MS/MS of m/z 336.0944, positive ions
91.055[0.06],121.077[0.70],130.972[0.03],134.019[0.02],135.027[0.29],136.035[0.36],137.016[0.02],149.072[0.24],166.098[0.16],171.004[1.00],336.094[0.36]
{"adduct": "[M+H]+", "formula": "C16H18ClN3OS", "precursor_ion": "C16H19ClN3OS+", "smiles": "Cc1nccc(CCC(=O)NC2CCCc3sc(Cl)cc32)n1", "name": "N-(2-chloro-4,5,6,7-tetrahydro-1-benzothiophen-4-yl)-3-(2-methylpyrimidin-4-yl)propanamide", "instrument": "Bruker timsTOF Pro 2", "collision_energy": "stepped 20/40/60 eV", "ccs": "171.1"}
